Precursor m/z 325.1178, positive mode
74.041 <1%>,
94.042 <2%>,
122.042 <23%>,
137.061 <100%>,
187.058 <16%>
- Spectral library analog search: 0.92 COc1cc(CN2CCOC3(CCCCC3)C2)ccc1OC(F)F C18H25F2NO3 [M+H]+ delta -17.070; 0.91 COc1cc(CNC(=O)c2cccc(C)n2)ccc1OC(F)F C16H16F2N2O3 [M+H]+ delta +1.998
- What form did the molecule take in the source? [M+H]+
- So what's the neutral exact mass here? 324.1097
- Formula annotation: C13H16F4N2O3
- Give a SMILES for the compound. COc1cc(CNC(=O)N(C)CC(F)F)ccc1OC(F)F
- Can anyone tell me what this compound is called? 3-(2,2-difluoroethyl)-1-{[4-(difluoromethoxy)-3-methoxyphenyl]methyl}-3-methylurea
- Which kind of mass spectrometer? Bruker timsTOF Pro 2
- Which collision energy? 40 eV
- Collision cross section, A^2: 169.6
